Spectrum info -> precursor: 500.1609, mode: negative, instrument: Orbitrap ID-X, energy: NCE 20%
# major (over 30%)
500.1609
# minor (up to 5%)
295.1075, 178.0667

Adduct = [M-H]-
Candidate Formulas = C12H30ClF2N9O6S (-2.9 ppm), C28H24FN3O5 (-3.6 ppm), C27H19N9O2 (+4.0 ppm), C13H25F6N9O3S (-4.7 ppm); 181 CHNOPSFCl formulas within 5 ppm
Formula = C28H24FN3O5
Precursor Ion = C28H23FN3O5-
Rdbe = 18
Class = Organooxygen compounds / Ethers
Smiles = COc1cc2nccc(Oc3ccc(NC(=O)C4(C(=O)Nc5ccc(F)cc5)CC4)cc3)c2cc1OC
Name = Cabozantinib
